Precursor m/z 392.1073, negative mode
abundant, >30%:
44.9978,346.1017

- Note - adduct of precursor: [M+HCOO]-
- Computed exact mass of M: 347.1092
- What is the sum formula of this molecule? C20H17N3OS
- List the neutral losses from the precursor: CH2O2 (formic acid from the adduct) to 346.1017
- Any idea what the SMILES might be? Cc1ccc(C(=O)Nc2cccc(-c3cn4ccsc4n3)c2)cc1C
- MS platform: Orbitrap ID-X
- CE: NCE 15
